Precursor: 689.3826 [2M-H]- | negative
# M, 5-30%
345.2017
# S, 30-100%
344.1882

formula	C20H27NO4
fragments	344.1882 C20H26NO4-
rdbe	8
instrument	Bruker timsTOF Pro 2
collision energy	20 eV
ccs	263.3
